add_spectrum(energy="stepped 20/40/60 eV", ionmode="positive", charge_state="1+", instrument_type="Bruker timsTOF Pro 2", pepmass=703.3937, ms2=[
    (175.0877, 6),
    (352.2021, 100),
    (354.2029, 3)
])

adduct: [2M+H]+
neutral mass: 351.1947
formula: C21H25N3O2
fragments: 352.2021 C21H26N3O2+; 175.0877 C10H11N2O+
smiles: COc1ccccc1C1(CNC(=O)c2ccc(N3CCCC3)nc2)CC1
